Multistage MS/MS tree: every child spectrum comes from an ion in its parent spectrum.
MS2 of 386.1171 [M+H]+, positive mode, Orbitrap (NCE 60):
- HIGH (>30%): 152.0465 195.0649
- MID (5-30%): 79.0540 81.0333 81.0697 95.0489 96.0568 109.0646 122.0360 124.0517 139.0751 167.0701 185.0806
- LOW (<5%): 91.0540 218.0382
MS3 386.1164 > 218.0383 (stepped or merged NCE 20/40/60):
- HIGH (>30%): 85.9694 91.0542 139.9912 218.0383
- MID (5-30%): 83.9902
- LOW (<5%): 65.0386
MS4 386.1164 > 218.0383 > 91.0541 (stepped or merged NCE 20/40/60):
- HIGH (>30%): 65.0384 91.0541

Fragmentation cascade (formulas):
C19H20N3O4S+ -(C9H12O3)-> C10H8N3OS+ -(C3HN3OS)-> C7H7+
Top-ranked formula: C19H19N3O4S. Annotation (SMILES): COc1cc(C(=O)Nc2nnc(Cc3ccccc3)s2)cc(OC)c1OC.
